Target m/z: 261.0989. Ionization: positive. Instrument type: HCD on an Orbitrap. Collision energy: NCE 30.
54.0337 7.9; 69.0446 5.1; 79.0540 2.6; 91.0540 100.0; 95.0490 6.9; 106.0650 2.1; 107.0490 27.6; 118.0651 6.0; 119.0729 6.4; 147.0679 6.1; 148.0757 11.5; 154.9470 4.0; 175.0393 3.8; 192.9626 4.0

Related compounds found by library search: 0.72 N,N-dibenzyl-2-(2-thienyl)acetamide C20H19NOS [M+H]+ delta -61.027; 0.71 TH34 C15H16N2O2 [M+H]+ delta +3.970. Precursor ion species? [M+H]+. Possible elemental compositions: C12H12N4O3 (+2.6 ppm), C8H17FO8 (+3.4 ppm), C9H19ClF2N2S (-3.6 ppm), C9H16ClF3N2O (+5.0 ppm); 12 CHNOPSFCl formulas within 5 ppm. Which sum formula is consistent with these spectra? C12H12N4O3. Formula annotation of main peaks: 148.0757 C9H10NO+, 147.0679 C9H9NO+, 119.0729 C8H9N+, 91.0540 C7H7+, 54.0337 C3H4N+. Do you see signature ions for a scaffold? 91.0540 = benzyl/tropylium. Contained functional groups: amide; nitro; benzene ring; imidazole. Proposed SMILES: n1ccn(CC(=O)NCc2ccccc2)c1[N+](=O)[O-]. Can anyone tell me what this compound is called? Benznidazole.
